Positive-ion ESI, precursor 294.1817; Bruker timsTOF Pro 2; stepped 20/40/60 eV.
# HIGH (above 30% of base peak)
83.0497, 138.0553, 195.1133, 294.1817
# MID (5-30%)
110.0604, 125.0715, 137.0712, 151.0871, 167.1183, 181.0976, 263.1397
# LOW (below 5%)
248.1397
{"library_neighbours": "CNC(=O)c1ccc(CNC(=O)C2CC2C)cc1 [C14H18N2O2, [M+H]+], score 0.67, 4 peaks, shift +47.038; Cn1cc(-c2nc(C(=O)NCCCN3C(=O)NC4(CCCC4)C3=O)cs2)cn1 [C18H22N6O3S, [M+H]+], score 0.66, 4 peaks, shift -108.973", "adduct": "[M+H]+", "formula": "C15H23N3O3", "fragments": "195.1133 C10H15N2O2+, 181.0976 C9H13N2O2+, 138.0553 C7H8NO2+, 110.0604 C6H8NO+, 83.0497 C5H7O+", "groups": "amide, tertiary amine, piperazine", "smiles": "CCCc1nc(C(=O)N2CCN(C)C3(CCOC3)C2)co1"}
